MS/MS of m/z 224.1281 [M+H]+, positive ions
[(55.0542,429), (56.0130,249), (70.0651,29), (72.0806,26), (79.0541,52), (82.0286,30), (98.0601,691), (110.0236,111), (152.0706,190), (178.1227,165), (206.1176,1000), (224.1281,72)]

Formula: C12H17NO3
Smiles: O=C(O)C1CC=CCC1C(=O)N1CCCC1
Instrument: Orbitrap ID-X, MSn scans merged into one pseudo-MS2
Collision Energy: NCE 20/30/40/60 merged
